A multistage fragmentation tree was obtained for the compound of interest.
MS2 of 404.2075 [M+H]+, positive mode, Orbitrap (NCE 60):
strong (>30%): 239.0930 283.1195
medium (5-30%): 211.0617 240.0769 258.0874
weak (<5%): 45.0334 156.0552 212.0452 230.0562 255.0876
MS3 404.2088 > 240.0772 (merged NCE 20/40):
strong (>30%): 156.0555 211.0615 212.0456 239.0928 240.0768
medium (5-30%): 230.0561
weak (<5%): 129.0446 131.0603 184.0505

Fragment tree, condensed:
C23H26N5O2+ -(C10H16N2)-> C13H10N3O2+
FORMULA: C23H25N5O2
SMILES: CCN(CCNC(=O)c1cc2c(=O)n(CC)c3ccccc3n2n1)c1ccccc1
NAME: 5-ETHYL-N-{2-[ETHYL(PHENYL)AMINO]ETHYL}-4-OXO-4H,5H-PYRAZOLO[1,5-A]QUINOXALINE-2-CARBOXAMIDE
